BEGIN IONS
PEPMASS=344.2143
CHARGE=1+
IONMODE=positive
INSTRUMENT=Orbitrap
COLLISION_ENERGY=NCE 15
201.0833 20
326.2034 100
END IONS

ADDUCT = [M+H]+
NEUTRAL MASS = 343.2071
FORMULA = C17H27F2N3O2
FRAGMENTS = 326.2034 C17H26F2N3O+, 201.0833 C9H11F2N2O+
GROUPS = amide; alcohol; pyrazole
SMILES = CC(C)Cn1ncc(C(=O)NCC2(O)CCCCCC2)c1C(F)F
